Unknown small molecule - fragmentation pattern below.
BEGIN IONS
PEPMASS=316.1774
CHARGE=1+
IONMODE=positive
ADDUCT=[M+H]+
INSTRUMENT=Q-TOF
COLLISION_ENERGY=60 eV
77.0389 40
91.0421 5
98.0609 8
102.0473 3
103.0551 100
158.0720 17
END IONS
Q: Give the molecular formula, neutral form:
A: C16H21N5O2
Q: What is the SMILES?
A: COCC1(C(N)=O)CCCN1Cc1cnn(-c2ccccc2)n1
